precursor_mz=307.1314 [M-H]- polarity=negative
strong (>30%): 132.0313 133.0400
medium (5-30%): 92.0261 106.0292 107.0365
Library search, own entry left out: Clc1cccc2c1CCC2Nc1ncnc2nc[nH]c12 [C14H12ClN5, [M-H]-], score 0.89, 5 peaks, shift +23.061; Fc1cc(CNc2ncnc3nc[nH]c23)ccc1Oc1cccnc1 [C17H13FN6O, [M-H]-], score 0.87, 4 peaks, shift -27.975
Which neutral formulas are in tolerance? C16H16N6O (+0.4 ppm), C12H21FN2O6 (+1.0 ppm), C18H25ClS (+6.9 ppm), C10H21ClN6O3 (+7.5 ppm); 34 CHNOPSFCl formulas within 10 ppm
What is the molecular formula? C16H16N6O
Structural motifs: amide; benzene ring; pyrazole; pyrimidine
What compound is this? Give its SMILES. O=C(Nc1cccc(CNc2ncnc3[nH]ncc23)c1)C1CC1
Which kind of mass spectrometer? Bruker timsTOF Pro 2
Which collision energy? 60 eV
Collision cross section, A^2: 175.6
